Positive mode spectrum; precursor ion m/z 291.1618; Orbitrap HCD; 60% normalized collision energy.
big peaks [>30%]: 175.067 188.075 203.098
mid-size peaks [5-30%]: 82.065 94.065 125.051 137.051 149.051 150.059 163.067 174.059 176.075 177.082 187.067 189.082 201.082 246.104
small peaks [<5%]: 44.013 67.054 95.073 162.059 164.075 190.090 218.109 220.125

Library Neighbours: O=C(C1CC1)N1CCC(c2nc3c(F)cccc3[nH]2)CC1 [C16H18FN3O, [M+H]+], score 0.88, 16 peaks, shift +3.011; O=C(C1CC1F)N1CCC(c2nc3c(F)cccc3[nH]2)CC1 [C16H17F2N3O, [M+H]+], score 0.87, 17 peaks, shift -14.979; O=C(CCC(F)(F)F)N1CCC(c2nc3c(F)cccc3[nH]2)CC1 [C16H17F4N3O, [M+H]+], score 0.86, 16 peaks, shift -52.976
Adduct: [M+H]+
Candidate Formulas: C15H19FN4O (+0.8 ppm), C17H23ClN2 (-1.6 ppm), C12H20F2N4O2 (-3.1 ppm); 8 CHNOPSFCl formulas within 5 ppm
Formula: C15H19FN4O
Rdbe: 8
Smiles: c1(C2CCN(C(=O)NCC)CC2)nc2c(F)cccc2[nH]1
